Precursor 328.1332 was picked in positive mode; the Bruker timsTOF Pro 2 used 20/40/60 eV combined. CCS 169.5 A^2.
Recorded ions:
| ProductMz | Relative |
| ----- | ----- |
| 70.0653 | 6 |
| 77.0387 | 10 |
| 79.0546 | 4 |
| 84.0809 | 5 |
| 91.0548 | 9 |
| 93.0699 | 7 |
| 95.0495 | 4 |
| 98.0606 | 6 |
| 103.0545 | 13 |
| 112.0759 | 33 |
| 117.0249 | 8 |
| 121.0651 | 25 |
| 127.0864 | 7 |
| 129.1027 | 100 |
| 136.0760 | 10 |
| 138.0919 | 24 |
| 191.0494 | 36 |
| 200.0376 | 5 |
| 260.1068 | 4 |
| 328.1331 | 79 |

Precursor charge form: [M+H]+. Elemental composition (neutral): C14H21N3O4S. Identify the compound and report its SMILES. CN1CC(NS(=O)(=O)N2CCCC2c2ccco2)CCC1=O.
